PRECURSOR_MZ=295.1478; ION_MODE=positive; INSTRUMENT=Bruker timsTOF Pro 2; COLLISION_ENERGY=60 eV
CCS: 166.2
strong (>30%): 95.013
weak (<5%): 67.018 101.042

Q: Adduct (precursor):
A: [M+H]+
Q: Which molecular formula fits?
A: C15H22N2O2S
Q: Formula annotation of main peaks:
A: 95.013 C5H3O2+
Q: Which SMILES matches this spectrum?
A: O=C(c1ccoc1)N1CCC(NC2CCSCC2)CC1
